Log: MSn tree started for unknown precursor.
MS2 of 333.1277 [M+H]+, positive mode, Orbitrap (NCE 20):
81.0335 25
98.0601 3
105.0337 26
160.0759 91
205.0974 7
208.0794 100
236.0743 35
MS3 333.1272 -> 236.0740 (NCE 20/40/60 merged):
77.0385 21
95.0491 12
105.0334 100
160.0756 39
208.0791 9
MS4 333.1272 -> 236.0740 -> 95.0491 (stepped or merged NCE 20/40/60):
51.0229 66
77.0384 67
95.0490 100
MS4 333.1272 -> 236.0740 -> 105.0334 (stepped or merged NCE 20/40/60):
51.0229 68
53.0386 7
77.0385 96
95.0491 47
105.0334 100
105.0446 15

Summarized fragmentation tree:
C17H21N2O3S+ -(C5H7NO)-> C12H14NO2S+ -(C5H9NOS)-> C7H5O+
Molecular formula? C17H20N2O3S. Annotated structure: CSCCC(NC(=O)c1ccccc1)C(=O)NCc1ccco1. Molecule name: N-[1-{[(2-furylmethyl)amino]carbonyl}-3-(methylsulfanyl)propyl]benzamide.
